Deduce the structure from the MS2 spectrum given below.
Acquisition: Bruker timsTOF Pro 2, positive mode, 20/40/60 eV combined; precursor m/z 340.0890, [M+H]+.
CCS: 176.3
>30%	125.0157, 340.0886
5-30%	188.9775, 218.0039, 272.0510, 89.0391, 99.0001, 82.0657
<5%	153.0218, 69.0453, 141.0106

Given [M+H]+, one obtains M = 340.0890 - 1.0073 = 339.0817 Da.
formula_candidates=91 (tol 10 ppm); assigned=C15H18ClN3O2S; error=+2.6 ppm; rdbe=8
Observed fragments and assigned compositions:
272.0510 C12H15ClNO2S+, loss of C3H4N2
218.0039 C8H9ClNO2S+, loss of C7H10N2
188.9775 C7H6ClO2S+, loss of C8H13N3
125.0157 C7H6Cl+, loss of C8H13N3O2S; chlorobenzyl
89.0391 C7H5+, loss of C8H14ClN3O2S
82.0657 C5H8N+, loss of C10H11ClN2O2S
69.0453 C3H5N2+, loss of C12H14ClNO2S
Pieces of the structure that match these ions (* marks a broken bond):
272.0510 *C1CCN(S(=O)(=O)c2c(C)cccc2Cl)CC1
188.9775 *S(=O)(=O)c1c(C)cccc1Cl
125.0157 *c1c(C)cccc1Cl
89.0391 *c1cccc(C)c1*
Best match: Cc1cccc(Cl)c1S(=O)(=O)N1CCC(n2ccnc2)CC1 [C15H18ClN3O2S]
